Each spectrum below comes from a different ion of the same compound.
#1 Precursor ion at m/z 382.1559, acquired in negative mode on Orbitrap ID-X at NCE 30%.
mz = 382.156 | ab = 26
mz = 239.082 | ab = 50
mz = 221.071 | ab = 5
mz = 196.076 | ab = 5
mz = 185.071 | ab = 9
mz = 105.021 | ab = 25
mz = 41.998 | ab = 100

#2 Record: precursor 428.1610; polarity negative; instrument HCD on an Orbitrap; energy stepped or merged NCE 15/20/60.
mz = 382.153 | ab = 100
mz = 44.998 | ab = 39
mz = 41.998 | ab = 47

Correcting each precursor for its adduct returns 383.1632 from 382.1559 as [M-H]-, 383.1628 from 428.1610 as [M+HCOO]-.
Question: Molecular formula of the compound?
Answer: C24H21N3O2
Question: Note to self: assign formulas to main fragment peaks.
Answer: from the [M-H]- precursor, 239.082 C14H11N2O2-, 196.076 C13H10NO-, 185.071 C11H9N2O-, 105.021 C6H3NO-, 41.998 CNO-
Question: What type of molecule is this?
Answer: Organoheterocyclic compounds > Indoles and derivatives > Indoles
Question: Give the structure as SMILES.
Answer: O=C(NCCc1c[nH]c2ccccc12)c1cc2occc2n1Cc1ccccc1
